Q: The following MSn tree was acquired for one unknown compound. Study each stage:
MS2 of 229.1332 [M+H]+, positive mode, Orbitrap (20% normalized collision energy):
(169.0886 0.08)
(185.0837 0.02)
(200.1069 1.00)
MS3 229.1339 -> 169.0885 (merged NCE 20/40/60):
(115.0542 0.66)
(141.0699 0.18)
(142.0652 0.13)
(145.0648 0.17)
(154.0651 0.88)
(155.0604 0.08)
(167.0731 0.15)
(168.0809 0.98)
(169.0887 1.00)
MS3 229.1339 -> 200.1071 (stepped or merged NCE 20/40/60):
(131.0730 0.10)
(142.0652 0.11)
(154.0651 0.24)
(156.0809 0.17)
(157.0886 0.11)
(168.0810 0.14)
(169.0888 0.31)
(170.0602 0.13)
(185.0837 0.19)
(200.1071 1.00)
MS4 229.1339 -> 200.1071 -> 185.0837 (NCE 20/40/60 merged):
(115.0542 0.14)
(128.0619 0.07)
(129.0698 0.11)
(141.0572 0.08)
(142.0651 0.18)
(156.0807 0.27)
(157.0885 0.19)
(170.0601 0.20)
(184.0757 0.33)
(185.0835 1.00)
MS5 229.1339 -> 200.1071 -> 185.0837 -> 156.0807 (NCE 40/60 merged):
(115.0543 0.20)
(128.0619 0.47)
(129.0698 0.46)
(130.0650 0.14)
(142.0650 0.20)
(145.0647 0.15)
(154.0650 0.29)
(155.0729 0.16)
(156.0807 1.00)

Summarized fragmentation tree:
C14H17N2O+ -(C2H6NO)-> C12H11N+
C14H17N2O+ -(CH3N)-> C13H14NO+ -(CH3)-> C12H11NO+ -(CHO)-> C11H10N+
- Best-fit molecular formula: C14H16N2O
- What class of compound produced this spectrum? Indoles and derivatives / Indoles
- Elucidated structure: COc1ccc2[nH]cc(C3=CCNCC3)c2c1
